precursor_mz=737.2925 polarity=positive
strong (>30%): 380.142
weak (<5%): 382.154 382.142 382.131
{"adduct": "[2M+Na]+", "formula": "C19H23N3O2S", "precursor_ion": "C38H46N6NaO4S2+", "instrument": "Bruker timsTOF Pro 2", "collision_energy": "60 eV", "ccs": "274.6"}
